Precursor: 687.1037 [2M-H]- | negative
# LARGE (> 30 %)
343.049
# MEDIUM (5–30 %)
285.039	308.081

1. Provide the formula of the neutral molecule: C17H13ClN2O4
2. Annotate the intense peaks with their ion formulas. 343.049 C17H12ClN2O4-
3. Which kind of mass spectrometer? Bruker timsTOF Pro 2
4. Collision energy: 20 eV
5. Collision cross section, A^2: 252.6
